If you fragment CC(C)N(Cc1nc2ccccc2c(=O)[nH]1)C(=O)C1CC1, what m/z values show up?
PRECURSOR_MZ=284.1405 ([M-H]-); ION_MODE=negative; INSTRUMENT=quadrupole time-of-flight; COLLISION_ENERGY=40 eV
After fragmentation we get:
144.032 4
145.041 82
158.048 27
159.056 8
172.051 94
174.067 73
200.083 4
214.098 3
216.115 100
241.086 11
242.094 66
284.140 15
Collision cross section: 170.0
